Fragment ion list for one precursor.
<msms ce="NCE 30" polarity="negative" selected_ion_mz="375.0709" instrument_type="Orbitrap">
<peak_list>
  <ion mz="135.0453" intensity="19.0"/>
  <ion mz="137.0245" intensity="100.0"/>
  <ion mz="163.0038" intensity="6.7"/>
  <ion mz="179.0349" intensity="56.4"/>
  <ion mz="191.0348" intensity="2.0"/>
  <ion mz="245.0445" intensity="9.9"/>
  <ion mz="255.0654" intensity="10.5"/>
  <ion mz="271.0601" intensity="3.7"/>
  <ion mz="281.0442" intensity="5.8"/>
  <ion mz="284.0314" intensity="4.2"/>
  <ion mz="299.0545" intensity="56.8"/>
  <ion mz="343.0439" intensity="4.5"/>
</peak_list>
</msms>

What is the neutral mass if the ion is [M-H]-? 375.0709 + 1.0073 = 376.0782 Da.
Filtering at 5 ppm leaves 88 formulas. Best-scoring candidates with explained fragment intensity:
C19H17FO5S +0.3 ppm, 100%
C12H17N4O8P -0.6 ppm, 100%
C11H13FN6O8 +0.8 ppm, 100%
C18H16O9 -3.3 ppm, 100%
Parsimony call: C18H16O9 (-3.3 ppm, RDBE 11) beats C19H17FO5S, which covers the fragments equally but needs more heteroatom kinds.
Annotated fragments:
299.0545 C16H11O6-, loss of C2H4O3
281.0442 C16H9O5-, loss of C2H6O4
255.0654 C15H11O4-, loss of C3H4O5
179.0349 C9H7O4-, loss of C9H8O5
163.0038 C8H3O4-, loss of C10H12O5
137.0245 C7H5O3-, loss of C11H10O6
135.0453 C8H7O2-, loss of C10H8O7
Substructure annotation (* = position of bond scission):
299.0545 *Cc1c(O)c(*)c(C)c2c1OC(=O)c1c(C)cc(O)c(O)c1O2
137.0245 *Oc1c(*)c(C)cc(O)c1O
The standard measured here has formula C18H16O9 and structure COCc1c(O)c(C(=O)O)c(C)c2c1OC(=O)c1c(C)cc(O)c(O)c1O2.
Class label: Phenylpropanoids and polyketides > Depsides and depsidones
